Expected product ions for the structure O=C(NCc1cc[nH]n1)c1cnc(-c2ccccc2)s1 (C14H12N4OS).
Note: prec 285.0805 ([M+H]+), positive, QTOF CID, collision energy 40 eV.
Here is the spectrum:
81.045	35
116.050	31
133.011	25
160.022	999
162.038	142
188.017	97
205.043	42
CCS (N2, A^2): 168.1
